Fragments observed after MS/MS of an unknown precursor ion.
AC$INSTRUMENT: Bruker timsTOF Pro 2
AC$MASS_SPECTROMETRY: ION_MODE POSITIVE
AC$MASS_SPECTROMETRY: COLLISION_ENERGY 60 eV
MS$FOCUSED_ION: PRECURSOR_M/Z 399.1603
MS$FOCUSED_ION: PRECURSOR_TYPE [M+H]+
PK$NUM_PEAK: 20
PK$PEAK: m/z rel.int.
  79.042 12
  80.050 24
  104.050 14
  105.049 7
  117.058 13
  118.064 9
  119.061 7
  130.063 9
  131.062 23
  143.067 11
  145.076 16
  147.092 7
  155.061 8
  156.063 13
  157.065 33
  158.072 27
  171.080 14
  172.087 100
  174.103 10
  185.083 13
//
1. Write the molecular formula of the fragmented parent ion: C19H23N6O2S+
2. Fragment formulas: 172.087 C10H10N3+, 158.072 C9H8N3+, 145.076 C9H9N2+, 131.062 C8H7N2+, 80.050 C5H6N+
3. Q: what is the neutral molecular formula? C19H22N6O2S
4. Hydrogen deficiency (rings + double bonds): 12
5. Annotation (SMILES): C1CN(S(=O)(=O)c2cccnc2)CCN1Cc1cn(C)nc1-c1ccncc1
6. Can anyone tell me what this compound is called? 1-{[1-methyl-3-(pyridin-4-yl)-1H-pyrazol-4-yl]methyl}-4-(pyridine-3-sulfonyl)piperazine
